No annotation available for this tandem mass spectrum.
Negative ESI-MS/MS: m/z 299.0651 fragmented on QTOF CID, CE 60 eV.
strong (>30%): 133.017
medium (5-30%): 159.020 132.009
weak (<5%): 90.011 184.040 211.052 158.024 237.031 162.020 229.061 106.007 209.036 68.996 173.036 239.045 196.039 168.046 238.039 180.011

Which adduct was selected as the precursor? [M-H]-. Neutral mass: 300.0722. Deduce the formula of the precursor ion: C13H10F3N2O3-. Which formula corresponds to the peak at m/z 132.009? C7H2NO2-. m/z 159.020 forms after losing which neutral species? C5H7F3O. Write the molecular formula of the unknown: C13H11F3N2O3. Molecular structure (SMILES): c1(C(=O)N2CCCC2C(F)(F)F)ccc2oc(=O)[nH]c2c1. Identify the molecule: 5-[(2S)-2-(trifluoromethyl)pyrrolidine-1-carbonyl]-2,3-dihydro-1,3-benzoxazol-2-one.
